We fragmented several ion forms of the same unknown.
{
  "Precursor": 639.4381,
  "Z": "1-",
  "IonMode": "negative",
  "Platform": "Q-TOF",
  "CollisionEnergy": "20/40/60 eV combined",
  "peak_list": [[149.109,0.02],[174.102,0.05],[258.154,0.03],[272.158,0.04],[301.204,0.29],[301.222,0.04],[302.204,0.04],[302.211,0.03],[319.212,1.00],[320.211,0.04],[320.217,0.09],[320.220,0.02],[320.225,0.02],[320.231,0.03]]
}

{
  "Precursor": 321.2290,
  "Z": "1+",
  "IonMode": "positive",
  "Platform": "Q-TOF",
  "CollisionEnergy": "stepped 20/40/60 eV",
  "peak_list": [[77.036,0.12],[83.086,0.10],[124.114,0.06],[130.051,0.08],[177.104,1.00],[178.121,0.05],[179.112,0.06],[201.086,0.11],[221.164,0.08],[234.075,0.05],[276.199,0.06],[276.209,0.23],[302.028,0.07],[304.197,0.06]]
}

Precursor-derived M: 320.2227 from 639.4381 as [2M-H]-, 320.2217 from 321.2290 as [M+H]+.
Q: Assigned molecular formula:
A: C17H28N4O2
Q: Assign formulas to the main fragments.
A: from the [2M-H]- precursor, 319.212 C17H27N4O2-, 301.204 C17H25N4O-, 174.102 C10H12N3-
Q: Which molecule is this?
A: 2-[(3-cyclohexyl-1H-pyrazol-5-yl)formamido]-2-ethyl-3-methylbutanamide
Q: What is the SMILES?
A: CCC(NC(=O)c1cc(C2CCCCC2)n[nH]1)(C(N)=O)C(C)C
